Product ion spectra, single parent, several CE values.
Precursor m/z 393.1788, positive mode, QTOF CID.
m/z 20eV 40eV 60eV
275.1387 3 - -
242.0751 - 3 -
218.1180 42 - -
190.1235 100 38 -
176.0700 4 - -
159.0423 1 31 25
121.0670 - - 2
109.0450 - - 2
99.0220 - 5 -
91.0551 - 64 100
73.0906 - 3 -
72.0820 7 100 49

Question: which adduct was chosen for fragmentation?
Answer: [M+H]+
Question: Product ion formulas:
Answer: 218.1180 C13H16NO2+, 159.0423 C8H6F3+, 72.0820 C4H10N+
Question: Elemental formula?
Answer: C21H23F3N2O2
Question: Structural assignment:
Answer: N(Cc1cccc(C(F)(F)F)c1)C(=O)C(NC(=O)Cc1ccccc1)C(C)C
